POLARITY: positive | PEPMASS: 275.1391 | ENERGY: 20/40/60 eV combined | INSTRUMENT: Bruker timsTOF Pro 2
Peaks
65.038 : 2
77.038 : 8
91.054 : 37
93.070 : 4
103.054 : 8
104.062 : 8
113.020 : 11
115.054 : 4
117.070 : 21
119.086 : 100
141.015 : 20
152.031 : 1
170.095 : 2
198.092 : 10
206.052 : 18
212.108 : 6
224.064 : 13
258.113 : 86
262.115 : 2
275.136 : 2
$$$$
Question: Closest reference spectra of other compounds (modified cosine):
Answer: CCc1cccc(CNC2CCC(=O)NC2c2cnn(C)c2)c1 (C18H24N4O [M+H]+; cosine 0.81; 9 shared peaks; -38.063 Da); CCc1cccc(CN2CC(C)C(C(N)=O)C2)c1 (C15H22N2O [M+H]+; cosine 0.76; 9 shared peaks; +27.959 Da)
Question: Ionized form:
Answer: [M+H]+
Question: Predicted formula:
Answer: C15H18N2O3
Question: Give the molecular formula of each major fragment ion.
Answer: 258.113 C15H16NO3+; 119.086 C9H11+; 91.054 C7H7+
Question: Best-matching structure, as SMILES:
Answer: Cc1cccc(CCNC(=O)CC2CC(=O)NC2=O)c1
